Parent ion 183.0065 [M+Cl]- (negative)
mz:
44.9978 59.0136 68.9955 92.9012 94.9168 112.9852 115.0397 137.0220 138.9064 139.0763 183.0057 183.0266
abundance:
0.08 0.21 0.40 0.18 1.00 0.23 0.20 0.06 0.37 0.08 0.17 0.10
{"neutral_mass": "148.0372", "formula": "C5H8O5", "fragments": "115.0397 C5H7O3-; 59.0136 C2H3O2-; 44.9978 CHO2-", "diagnostic_ions": "59.0136 = acetate or sugar cross-ring ion", "rdbe": "2", "class": "Organic oxygen compounds > Organooxygen compounds > Carbohydrates and carbohydrate conjugates", "smiles": "O=C1OC(CO)C(O)C1O", "name": "D-Ribono-1,4-lactone", "instrument": "Orbitrap ID-X, MSn scans merged into one pseudo-MS2", "collision_energy": "stepped or merged NCE 15/20/40/60"}
